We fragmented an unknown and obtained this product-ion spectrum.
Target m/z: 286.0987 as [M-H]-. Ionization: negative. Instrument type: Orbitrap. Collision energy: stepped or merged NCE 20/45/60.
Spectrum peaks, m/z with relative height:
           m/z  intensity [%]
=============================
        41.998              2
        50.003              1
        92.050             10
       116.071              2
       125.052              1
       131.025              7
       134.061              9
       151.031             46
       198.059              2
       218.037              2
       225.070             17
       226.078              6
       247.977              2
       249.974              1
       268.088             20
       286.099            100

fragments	268.088 C15H11FN3O-; 226.078 C13H9FN3-; 151.031 C7H4FN2O-; 134.061 C8H8NO-; 131.025 C7H3N2O-; 92.050 C6H6N-
formula	C15H14FN3O2
rdbe	10
groups	amide; aniline nitrogen; benzene ring; aryl fluoride
smiles	CC(=O)Nc1ccc(C(=O)Nc2ccc(F)cc2N)cc1
